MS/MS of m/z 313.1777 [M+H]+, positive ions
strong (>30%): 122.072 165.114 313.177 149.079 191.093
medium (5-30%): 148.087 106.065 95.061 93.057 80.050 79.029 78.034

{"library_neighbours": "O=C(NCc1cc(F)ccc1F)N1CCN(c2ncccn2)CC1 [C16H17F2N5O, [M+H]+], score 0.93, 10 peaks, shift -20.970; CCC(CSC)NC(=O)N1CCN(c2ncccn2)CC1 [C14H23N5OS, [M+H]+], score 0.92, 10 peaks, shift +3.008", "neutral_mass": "312.1699", "formula": "C16H20N6O", "name": "N-[2-(pyridin-3-yl)ethyl]-4-(pyrimidin-2-yl)piperazine-1-carboxamide", "smiles": "O=C(NCCc1cccnc1)N1CCN(c2ncccn2)CC1", "instrument": "Bruker timsTOF Pro 2", "collision_energy": "20/40/60 eV combined", "ccs": "164.0"}
